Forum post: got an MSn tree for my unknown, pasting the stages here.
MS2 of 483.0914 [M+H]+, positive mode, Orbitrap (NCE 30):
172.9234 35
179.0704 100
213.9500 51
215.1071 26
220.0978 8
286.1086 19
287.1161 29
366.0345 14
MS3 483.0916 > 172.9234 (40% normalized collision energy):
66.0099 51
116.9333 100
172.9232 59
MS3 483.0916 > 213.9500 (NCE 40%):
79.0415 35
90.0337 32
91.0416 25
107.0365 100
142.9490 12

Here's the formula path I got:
C24H24BrN2O4+ -(C19H22N2O2)-> C5H2BrO2+
C24H24BrN2O4+ -(C17H19NO2)-> C7H5BrNO2+
State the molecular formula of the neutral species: C24H23BrN2O4. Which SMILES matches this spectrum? CCOc1ccc(C(CNC(=O)c2ccc(Br)o2)c2c[nH]c3ccccc23)cc1OC.
